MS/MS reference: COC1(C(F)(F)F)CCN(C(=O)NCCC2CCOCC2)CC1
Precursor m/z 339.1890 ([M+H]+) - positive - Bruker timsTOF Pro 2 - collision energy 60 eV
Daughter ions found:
• 77.0200(25%) "C3H3F2+"
• 83.0293(34%)
• 95.0295(15%)
• 103.0359(63%) "C5H5F2+"
• 112.0563(16%)
• 115.0360(37%) "C3H6F3O+"
• 132.0626(100%) "C6H8F2N+"
• 152.0689(39%) "C6H9F3N+"
